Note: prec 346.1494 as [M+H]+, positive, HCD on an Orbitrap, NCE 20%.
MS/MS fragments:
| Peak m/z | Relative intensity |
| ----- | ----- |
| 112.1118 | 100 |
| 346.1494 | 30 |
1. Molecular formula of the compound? C17H20FN5S
2. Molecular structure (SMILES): CC1CCN(Cc2nnc3n2N=C(c2ccc(F)cc2)CS3)CC1
